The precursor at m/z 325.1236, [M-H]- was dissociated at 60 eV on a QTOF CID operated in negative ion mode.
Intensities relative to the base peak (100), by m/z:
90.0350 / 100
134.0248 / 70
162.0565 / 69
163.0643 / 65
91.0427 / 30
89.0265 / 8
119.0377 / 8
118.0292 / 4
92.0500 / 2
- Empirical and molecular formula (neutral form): C15H22N2O4S
- Structural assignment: N(c1ccc(C(=O)OCC)cc1)S(=O)(=O)N1CCCCCC1
